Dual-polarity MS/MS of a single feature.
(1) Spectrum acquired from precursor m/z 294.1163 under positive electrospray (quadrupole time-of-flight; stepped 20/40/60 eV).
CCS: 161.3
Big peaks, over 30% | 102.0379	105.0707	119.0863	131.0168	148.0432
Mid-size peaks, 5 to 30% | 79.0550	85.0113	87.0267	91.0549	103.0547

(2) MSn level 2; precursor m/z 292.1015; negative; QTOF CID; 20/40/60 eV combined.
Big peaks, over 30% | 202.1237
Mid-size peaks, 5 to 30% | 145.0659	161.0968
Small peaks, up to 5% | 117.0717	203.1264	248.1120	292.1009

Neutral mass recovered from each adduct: 293.1090 from 294.1163 as [M+H]+, 293.1088 from 292.1015 as [M-H]-.
Neutral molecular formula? C15H19NO3S. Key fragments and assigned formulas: from the [M-H]- precursor, 202.1237 C13H16NO-, 145.0659 C10H9O-. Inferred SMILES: OC(=O)C1(NC(=O)CCc2ccc(C)cc2)CCSC1. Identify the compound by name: 3-[3-(4-methylphenyl)propanamido]thiolane-3-carboxylic acid.
